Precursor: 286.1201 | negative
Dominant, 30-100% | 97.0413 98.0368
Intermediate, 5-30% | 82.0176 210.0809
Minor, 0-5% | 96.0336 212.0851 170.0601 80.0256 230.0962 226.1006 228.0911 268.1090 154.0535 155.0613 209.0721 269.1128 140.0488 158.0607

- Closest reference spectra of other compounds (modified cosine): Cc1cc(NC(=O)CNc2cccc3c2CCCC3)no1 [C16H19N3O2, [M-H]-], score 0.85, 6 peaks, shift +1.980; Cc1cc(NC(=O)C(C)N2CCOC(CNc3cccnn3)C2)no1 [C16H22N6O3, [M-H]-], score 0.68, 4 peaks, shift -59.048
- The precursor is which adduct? [M-H]-
- Calculate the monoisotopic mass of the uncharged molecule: 287.1270
- Formula: C15H17N3O3
- Detected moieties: amide; alcohol; aniline nitrogen; benzene ring
- What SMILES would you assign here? C(Nc1cccc2c1CC(O)C2)C(=O)Nc1cc(C)on1
- MS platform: Bruker timsTOF Pro 2
- Collision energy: 40 eV
- Collision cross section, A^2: 174.2
